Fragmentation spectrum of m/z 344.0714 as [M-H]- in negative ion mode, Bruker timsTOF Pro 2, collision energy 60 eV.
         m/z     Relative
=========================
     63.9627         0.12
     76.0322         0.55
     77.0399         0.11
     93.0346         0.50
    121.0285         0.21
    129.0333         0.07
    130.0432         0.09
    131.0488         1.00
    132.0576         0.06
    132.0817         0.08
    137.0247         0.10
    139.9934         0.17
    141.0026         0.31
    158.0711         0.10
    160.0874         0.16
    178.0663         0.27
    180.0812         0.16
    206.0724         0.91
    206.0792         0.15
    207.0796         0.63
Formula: C16H15N3O4S
Smiles: CCn1cc2ccc(NS(=O)(=O)c3ccc(C(=O)O)cc3)cc2n1
